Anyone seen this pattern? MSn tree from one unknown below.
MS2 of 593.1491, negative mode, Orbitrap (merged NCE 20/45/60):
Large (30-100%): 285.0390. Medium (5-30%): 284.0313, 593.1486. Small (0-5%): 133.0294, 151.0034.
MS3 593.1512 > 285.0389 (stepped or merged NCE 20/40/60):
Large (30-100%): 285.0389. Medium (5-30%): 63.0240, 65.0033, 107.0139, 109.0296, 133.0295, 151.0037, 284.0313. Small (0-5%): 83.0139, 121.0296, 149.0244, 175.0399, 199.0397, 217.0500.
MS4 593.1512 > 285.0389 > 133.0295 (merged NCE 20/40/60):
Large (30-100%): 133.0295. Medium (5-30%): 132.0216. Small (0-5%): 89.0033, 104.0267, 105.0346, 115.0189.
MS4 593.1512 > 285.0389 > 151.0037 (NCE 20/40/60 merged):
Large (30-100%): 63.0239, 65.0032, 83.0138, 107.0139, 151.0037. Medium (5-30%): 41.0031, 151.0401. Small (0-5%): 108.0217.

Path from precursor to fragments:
C27H29O15- -(C12H20O9)-> C15H9O6- -(C7H4O4)-> C8H5O2-
adduct	[M-H]-
formula	C27H30O15
np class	Shikimates and Phenylpropanoids > Flavonoids
smiles	CC1OC(OCC2OC(Oc3cc(O)c4c(=O)cc(-c5ccc(O)c(O)c5)oc4c3)C(O)C(O)C2O)C(O)C(O)C1O
name	Luteolin 7-rutinoside
reported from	Mentha x piperita, Cynara cardunculus, Trachycarpus wagnerianus and others
